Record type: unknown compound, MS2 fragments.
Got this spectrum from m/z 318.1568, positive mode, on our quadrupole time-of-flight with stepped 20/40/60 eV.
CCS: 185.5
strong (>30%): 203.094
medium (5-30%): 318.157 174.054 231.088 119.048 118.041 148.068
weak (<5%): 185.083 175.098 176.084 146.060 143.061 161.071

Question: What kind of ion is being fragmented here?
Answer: [M+H]+
Question: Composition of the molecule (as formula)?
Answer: C15H19N5O3
Question: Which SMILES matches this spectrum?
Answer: CCC(NC(=O)c1ccc2nncn2c1)C(=O)N1CCOCC1
Question: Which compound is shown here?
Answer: N-[1-(morpholin-4-yl)-1-oxobutan-2-yl]-[1,2,4]triazolo[4,3-a]pyridine-6-carboxamide
